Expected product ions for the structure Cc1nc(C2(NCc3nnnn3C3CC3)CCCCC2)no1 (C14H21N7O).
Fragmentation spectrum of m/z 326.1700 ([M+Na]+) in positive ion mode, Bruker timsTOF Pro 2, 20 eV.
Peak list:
**ABUNDANT** 242.138 [C11H17N5Na+]
**LESS ABUNDANT** 326.170 [C14H21N7NaO+] / 110.097 [C7H12N+] / 220.156 [C11H18N5+]
**LOW ABUNDANCE** 163.123 / 159.089 [C8H12N2Na+]
CCS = 179.3
